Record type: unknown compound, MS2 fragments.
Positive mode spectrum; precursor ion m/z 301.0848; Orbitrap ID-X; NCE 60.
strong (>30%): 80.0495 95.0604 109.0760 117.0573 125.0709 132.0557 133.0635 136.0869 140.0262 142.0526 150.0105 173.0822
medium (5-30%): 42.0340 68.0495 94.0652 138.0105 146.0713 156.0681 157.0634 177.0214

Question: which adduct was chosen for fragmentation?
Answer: [M+H]+
Question: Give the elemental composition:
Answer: C15H13ClN4O
Question: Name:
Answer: 2-(4-chlorophenoxy)-3-(3,5-dimethyl-1H-pyrazol-1-yl)pyrazine
Question: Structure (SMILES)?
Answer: Cc1cc(C)n(-c2nccnc2Oc2ccc(Cl)cc2)n1
